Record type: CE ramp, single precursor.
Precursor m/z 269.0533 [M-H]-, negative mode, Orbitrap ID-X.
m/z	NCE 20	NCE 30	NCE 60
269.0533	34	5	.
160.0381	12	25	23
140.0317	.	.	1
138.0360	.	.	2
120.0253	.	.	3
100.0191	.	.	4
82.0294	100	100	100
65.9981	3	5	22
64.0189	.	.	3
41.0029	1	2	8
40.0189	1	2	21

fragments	160.0381 C7H5F3N-, 82.0294 C4H4NO-, 65.9981 C3NO-, 40.0189 C2H2N-
formula	C12H9F3N2O2
class	Anilides
name	leflunomide
smiles	Cc1oncc1C(=O)Nc1ccc(C(F)(F)F)cc1
